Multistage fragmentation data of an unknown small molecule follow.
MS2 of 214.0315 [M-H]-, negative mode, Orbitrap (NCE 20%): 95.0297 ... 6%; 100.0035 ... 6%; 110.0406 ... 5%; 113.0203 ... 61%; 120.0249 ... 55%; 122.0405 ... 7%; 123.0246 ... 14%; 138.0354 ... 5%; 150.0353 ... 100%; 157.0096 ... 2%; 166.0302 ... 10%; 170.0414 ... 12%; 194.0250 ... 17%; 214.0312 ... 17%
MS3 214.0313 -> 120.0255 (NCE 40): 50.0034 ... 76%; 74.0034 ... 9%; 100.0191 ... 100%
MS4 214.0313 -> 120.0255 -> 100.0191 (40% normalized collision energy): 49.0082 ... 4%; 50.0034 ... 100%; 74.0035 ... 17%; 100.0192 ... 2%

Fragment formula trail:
C9H6F2NO3- -(C2H3FO3)-> C7H3FN- -(FH)-> C7H2N-
Formula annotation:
C9H7F2NO3
Predicted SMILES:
Fc1cc(F)ccc1C(=O)NCC(=O)O
